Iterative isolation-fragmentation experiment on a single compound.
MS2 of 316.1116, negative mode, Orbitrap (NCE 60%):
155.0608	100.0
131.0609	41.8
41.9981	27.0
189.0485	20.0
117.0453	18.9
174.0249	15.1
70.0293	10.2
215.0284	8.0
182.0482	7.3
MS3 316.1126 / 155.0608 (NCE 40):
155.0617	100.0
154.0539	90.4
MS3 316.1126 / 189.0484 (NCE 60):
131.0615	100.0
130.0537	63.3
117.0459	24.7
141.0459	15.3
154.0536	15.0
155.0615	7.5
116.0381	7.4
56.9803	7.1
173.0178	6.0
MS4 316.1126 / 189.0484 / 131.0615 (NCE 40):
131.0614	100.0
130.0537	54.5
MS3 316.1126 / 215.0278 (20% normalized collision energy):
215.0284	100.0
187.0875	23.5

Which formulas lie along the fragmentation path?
C16H18N3O2S-, minus C6H9NO2 gives C10H9N2S-, minus C2H2S gives C8H7N2-
C16H18N3O2S-, minus C5H11NO gives C11H7N2OS-
ADDUCT	[M-H]-
FORMULA	C16H19N3O2S
SMILES	Cc1ccc(-c2ncccc2NC(=O)N2CCCC2CO)s1
